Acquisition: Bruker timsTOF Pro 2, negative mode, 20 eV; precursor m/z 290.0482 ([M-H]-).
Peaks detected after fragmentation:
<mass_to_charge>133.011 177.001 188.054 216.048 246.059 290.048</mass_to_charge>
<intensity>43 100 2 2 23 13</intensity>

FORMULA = C14H13NO4S
GROUPS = carboxylic acid; amide; benzene ring; morpholine; thiophene
SMILES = O=C(O)C1COCCN1C(=O)c1csc2ccccc12
